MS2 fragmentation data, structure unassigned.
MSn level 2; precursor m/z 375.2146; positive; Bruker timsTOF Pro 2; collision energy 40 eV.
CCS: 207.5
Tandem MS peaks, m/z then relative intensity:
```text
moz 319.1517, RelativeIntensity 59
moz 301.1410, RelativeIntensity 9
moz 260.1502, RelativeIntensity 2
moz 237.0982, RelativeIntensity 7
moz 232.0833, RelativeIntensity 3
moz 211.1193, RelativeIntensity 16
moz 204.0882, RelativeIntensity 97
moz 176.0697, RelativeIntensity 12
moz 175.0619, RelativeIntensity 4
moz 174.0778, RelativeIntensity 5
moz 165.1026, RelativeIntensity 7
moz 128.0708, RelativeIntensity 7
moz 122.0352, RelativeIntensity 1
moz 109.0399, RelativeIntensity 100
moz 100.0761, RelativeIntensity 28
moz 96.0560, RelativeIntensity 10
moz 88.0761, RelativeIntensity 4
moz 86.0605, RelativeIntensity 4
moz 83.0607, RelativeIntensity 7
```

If [M+H]+ is correct, the neutral compound is 375.2146 - 1.0073 = 374.2073 Da.
56 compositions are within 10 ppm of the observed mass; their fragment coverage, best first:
C18H26N6O3 +1.8 ppm, 100%
C17H30N2O7 +5.4 ppm, 97%
C18H34N2O2S2 +3.1 ppm, 95%
In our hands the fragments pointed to C18H26N6O3: +1.8 ppm, RDBE 9.
Here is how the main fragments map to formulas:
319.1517 C14H19N6O3+, loss of butene (C4H8)
211.1193 C9H15N4O2+, loss of C9H12N2O
204.0882 C9H10N5O+, loss of C9H17NO2
109.0399 C5H5N2O+, loss of C13H22N4O2
100.0761 C5H10NO+, loss of C13H17N5O2; methylene-morpholinium
Best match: Cc1nn(C(C)(C)C)cc1C(=O)Nc1cnn(CC(=O)N2CCOCC2)c1 [C18H26N6O3]
